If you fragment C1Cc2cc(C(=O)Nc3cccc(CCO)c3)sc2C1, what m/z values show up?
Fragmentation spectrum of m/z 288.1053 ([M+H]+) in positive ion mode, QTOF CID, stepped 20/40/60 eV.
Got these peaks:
+++ (above 30% of base peak) at m/z 151.0223 [C8H7OS+] 288.1058 [C16H18NO2S+].
++ (5-30%) at m/z 270.0954 [C16H16NOS+] 123.0271 [C7H7S+] 146.0611 [C9H8NO+] 79.0556 [C6H7+] 125.0430 [C7H9S+].
+ (below 5%) at m/z 128.0505 [C9H6N+].
CCS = 169.7
